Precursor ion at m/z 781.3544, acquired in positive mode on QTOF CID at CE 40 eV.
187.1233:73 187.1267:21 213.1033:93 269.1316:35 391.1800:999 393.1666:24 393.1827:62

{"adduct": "[2M+H]+", "formula": "C19H26N4O3S", "smiles": "CCc1c(C(=O)NCC2CCCN2S(C)(=O)=O)cnn1Cc1ccccc1"}
